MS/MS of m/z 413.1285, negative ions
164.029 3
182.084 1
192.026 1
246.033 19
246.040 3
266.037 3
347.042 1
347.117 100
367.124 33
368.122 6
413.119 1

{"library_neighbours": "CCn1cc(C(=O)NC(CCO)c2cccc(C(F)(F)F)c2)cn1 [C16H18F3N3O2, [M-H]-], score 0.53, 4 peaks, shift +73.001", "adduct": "[M+HCOO]-", "formula": "C18H22ClFN2O3", "smiles": "O=C(CCC(=O)N1CCC(O)CC1)NC1CC1c1c(F)cccc1Cl", "instrument": "Bruker timsTOF Pro 2", "collision_energy": "20 eV", "ccs": "195.7"}
